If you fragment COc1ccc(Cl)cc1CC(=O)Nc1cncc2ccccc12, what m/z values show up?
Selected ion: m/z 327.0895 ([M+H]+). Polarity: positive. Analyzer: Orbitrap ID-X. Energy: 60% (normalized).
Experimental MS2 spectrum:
91.0540: 37
118.0649: 331
125.0150: 155
144.0680: 62
145.0758: 1000
146.0598: 362
155.0258: 92
171.0553: 645
